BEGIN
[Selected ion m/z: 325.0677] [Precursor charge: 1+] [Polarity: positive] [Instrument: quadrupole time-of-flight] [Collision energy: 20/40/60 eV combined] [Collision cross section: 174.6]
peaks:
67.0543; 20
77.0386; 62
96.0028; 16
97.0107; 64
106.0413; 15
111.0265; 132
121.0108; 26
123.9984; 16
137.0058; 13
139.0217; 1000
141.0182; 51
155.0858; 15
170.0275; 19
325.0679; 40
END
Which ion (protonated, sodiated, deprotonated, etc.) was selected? [M+H]+
Deduce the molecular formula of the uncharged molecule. C14H16N2O3S2
In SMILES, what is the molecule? s1cc(C(=O)OCC)nc1CNC(=O)c1sccc1CC
